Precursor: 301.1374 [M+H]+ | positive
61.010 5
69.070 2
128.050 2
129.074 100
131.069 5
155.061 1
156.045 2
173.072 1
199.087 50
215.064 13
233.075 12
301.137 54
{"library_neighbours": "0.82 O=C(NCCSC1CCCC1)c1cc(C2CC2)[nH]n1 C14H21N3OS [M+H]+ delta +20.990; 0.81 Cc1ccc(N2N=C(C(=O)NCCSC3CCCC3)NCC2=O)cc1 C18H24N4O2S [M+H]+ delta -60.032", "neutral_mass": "300.1296", "formula": "C17H20N2OS", "name": "N-[2-(cyclopentylsulfanyl)ethyl]quinoline-2-carboxamide", "smiles": "O=C(NCCSC1CCCC1)c1ccc2ccccc2n1", "instrument": "Bruker timsTOF Pro 2", "collision_energy": "20 eV", "ccs": "177.7"}
